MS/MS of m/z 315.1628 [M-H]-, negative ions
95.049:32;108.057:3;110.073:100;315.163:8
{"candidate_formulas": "C17H21FN4O (+0.4 ppm), C10H26FN4O4P (+7.9 ppm), C9H22F2N6O4 (+9.5 ppm); 26 CHNOPSFCl formulas within 10 ppm", "formula": "C17H21FN4O", "rdbe": "9", "smiles": "n1c(C)cc(NC(=O)N2CCCC2Cc2ccc(F)cc2)n1C", "instrument": "Bruker timsTOF Pro 2", "collision_energy": "20/40/60 eV combined", "ccs": "180.8"}
